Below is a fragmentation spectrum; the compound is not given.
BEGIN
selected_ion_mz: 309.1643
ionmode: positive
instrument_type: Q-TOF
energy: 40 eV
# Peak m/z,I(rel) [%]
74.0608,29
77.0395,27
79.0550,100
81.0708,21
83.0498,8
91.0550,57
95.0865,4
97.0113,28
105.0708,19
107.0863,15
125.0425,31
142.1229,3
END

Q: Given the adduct [M+H]+, what is the neutral mass? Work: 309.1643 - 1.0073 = 308.1570 Da.
Formula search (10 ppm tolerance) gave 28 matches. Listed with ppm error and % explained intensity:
C13H25FN2O3S +0.1 ppm, 100%
C16H24N2O2S +3.8 ppm, 100%
C13H22F2N2O4 +7.3 ppm, 100%
C11H22F2N6S -7.9 ppm, 92%
C9H21FN8OS +8.8 ppm, 100%
The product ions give C16H24N2O2S and C13H22F2N2O4 the same support; formula: C16H24N2O2S (+3.8 ppm, RDBE 6).
Breaking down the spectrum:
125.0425 C7H9S+, loss of C9H16N2O2
107.0863 C8H11+, loss of C8H14N2O2S
105.0708 C8H9+, loss of C8H16N2O2S
97.0113 C5H5S+, loss of C11H20N2O2
91.0550 C7H7+, loss of C9H18N2O2S
81.0708 C6H9+, loss of C10H16N2O2S
79.0550 C6H7+, loss of C10H18N2O2S
77.0395 C6H5+, loss of C10H20N2O2S
74.0608 C3H8NO+, loss of C13H17NOS
Record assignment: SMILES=CC(CNC(=O)NC1CCOC(C2CC2)C1)c1ccsc1; formula=C16H24N2O2S
